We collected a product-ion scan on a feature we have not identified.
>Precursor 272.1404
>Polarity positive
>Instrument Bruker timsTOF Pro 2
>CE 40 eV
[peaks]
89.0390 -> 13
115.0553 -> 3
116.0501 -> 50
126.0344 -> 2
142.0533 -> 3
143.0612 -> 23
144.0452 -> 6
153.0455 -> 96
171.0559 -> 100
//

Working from [M+H]+: M = 272.1404 - 1.0073 = 271.1331 Da.
With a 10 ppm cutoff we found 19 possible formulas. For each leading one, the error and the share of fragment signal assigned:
C15H17N3O2 +3.9 ppm, 99%
C7H21N5O4S +6.3 ppm, 34%
C8H14FN9O +9.5 ppm, 99%
Coverage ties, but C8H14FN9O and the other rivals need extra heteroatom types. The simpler C15H17N3O2 is right (+3.9 ppm; RDBE 9).
Explained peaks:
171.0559 C10H7N2O+, loss of C5H11NO
153.0455 C10H5N2+, loss of C5H13NO2
143.0612 C9H7N2+, loss of C6H11NO2
116.0501 C8H6N+, loss of C7H12N2O2
89.0390 C7H5+, loss of C8H13N3O2
Compound: c1[nH]ncc1-c1ccccc1C(=O)NCC1CCCO1; Formula: C15H17N3O2
